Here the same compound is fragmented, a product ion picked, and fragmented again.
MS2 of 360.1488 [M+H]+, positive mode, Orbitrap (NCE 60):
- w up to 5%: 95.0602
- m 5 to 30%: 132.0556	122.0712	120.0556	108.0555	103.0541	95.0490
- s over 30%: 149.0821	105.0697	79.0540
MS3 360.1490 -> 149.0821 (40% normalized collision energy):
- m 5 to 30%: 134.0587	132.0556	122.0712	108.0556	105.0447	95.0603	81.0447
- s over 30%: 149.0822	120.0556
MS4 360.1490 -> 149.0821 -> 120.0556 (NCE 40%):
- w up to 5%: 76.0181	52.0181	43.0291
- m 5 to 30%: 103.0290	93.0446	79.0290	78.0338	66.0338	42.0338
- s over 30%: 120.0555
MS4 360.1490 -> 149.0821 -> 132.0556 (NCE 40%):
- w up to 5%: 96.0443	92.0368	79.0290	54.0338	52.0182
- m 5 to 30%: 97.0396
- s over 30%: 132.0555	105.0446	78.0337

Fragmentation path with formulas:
C17H22N5O2S+ -(C10H13NO2S)-> C7H9N4+ -(CH3N)-> C6H6N3+
C17H22N5O2S+ -(C10H13NO2S)-> C7H9N4+ -(H3N)-> C7H6N3+
Proposed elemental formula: C17H21N5O2S. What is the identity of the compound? N,N-dimethyl-3-[1-({2-methylpyrazolo[1,5-a]pyrazin-4-yl}amino)ethyl]benzene-1-sulfonamide. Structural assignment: Cc1cc2c(NC(C)c3cccc(S(=O)(=O)N(C)C)c3)nccn2n1.
